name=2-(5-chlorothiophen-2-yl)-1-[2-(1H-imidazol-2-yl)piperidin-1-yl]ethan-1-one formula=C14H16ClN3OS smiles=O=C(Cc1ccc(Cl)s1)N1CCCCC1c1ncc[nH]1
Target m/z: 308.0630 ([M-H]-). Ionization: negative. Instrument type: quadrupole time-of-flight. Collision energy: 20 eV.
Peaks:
+++ (>30%): 272.087, 150.104 | ++ (5-30%): 308.063, 238.099, 189.013, 156.952
